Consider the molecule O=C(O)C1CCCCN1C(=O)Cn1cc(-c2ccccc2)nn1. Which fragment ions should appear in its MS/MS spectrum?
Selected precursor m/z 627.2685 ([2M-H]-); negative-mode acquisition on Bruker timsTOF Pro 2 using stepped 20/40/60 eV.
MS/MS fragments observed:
(115.0435, 27) / (128.0510, 26) / (128.0718, 38) / (144.0567, 78) / (157.0532, 27) / (241.1343, 135) / (269.1409, 23) / (295.1199, 36) / (313.1307, 1000)
Collision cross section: 244.8
